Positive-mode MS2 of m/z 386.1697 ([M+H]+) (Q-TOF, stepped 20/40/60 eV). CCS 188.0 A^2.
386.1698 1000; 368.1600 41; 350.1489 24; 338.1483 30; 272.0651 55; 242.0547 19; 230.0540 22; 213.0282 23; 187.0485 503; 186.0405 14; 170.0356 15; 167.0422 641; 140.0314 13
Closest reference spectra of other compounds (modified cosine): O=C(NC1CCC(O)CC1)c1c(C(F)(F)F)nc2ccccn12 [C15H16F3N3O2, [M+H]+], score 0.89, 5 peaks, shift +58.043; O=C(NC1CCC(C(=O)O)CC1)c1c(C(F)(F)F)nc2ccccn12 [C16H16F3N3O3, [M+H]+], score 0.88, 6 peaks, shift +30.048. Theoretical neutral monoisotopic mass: 385.1613. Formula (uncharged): C18H22F3N3O3. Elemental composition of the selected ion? C18H23F3N3O3+. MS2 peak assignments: 368.1600 C18H21F3N3O2+, 338.1483 C17H19F3N3O+, 272.0651 C11H9F3N3O2+, 187.0485 C8H6F3N2+. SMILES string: O=C(NC(CO)C(O)C1CCCCC1)c1c(C(F)(F)F)nc2ccccn12.
